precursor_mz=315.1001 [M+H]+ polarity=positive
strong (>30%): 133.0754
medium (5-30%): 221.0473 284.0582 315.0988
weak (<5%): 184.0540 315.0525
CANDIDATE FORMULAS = C16H23ClS2 (-0.5 ppm), C11H20F2N2O2S2 (-1.9 ppm), C13H18N2O5S (-2.6 ppm), C9H14F4N6S (-2.7 ppm), C8H17Cl2FN8 (-2.9 ppm); 31 CHNOPSFCl formulas within 5 ppm
FORMULA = C13H18N2O5S
FRAGMENTS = 284.0582 C12H14NO5S+
SMILES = Cc1cc(=O)c(OCC(=O)NCC2CCS(=O)(=O)C2)c[nH]1
INSTRUMENT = Orbitrap ID-X
COLLISION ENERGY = 20% (normalized)
